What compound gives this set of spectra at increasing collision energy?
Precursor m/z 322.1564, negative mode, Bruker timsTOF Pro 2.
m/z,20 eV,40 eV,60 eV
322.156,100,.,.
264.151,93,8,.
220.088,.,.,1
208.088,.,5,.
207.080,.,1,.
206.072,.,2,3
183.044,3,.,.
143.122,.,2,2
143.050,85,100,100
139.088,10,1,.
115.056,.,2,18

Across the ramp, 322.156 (C19H20N3O2-) is the base peak at the low end and 143.050 (C10H7O-) at the high end.
adduct: [M-H]-
fragments: 264.151 C17H18N3-, 143.050 C10H7O-, 115.056 C9H7-
formula: C19H21N3O2
smiles: CC(C)Cn1nccc1NC(=O)COc1ccc2ccccc2c1
